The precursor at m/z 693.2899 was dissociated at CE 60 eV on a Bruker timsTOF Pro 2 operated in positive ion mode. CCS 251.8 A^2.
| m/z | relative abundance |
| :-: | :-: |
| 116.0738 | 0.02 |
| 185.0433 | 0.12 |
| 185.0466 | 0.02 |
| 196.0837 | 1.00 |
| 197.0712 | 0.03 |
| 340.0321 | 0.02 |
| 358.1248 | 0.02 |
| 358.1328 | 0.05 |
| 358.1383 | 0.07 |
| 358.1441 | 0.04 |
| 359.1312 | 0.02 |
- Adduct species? [2M+Na]+
- So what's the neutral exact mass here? 335.1495
- Formula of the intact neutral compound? C17H17N7O
- Which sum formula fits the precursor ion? C34H34N14NaO2+
- Assign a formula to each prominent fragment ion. 358.1383 C17H17N7NaO+, 196.0837 C10H11N3Na+, 185.0433 C7H6N4NaO+
- Structure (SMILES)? N#CCCn1ccc(NC(=O)NCc2ncc(-c3ccccc3)[nH]2)n1
